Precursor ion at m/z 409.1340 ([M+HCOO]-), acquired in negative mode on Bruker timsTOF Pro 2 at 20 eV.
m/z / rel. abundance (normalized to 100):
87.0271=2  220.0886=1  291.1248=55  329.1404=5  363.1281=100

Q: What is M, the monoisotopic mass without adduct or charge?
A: 364.1358
Q: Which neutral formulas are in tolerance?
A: C20H20N4OS (0.0 ppm), C17H18F2N4O3 (+3.0 ppm), C18H25N2O2PS (-4.5 ppm), C12H21FN6O4S (+7.9 ppm), C14H20ClF3N6 (-8.8 ppm); 99 CHNOPSFCl formulas within 10 ppm
Q: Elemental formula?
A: C20H20N4OS
Q: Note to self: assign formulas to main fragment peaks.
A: 363.1281 C20H19N4OS-, 291.1248 C17H15N4O-
Q: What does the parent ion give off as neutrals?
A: CH2O2 (formic acid from the adduct) to 363.1281
Q: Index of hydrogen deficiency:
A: 13
Q: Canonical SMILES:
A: C=CCSCC(=O)NCc1cn(-c2ccccc2)nc1-c1ccncc1
